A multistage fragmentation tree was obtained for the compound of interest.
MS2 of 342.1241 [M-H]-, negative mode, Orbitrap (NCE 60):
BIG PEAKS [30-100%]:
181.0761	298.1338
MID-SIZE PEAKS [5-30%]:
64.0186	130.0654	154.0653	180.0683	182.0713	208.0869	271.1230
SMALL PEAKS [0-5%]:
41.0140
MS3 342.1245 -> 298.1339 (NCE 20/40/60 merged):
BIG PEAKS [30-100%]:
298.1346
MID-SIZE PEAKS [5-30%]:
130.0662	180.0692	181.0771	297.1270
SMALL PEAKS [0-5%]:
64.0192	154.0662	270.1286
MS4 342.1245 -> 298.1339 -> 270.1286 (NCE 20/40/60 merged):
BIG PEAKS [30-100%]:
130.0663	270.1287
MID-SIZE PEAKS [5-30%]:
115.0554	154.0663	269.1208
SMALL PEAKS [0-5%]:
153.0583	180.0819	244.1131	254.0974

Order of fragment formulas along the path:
C21H16N3O2- -(CO2)-> C20H16N3- -(N2)-> C20H16N-
1. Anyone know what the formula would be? C21H17N3O2
2. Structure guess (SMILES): c1cc(C)ccc1-c1[nH]nc2nc(-c3ccc(C)cc3)cc(C(=O)O)c12
